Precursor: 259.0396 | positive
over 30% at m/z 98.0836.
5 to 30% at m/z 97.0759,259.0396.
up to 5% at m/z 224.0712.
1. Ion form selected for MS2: [M+H]+
2. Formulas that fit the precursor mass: C11H12Cl2N2O (-1.3 ppm), C14H7FO4 (-2.0 ppm), C6H9ClF2N4O3 (-3.1 ppm), C15H8F2S (+3.3 ppm); 20 CHNOPSFCl formulas within 5 ppm
3. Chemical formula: C11H12Cl2N2O
4. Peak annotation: 98.0836 C5H10N2+, 97.0759 C5H9N2+
5. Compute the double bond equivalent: 6
6. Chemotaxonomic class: Halobenzenes
7. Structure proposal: CC(Oc1c(Cl)cccc1Cl)C1=NCCN1
8. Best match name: Lofexidine
9. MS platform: Orbitrap ID-X
10. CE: NCE 20
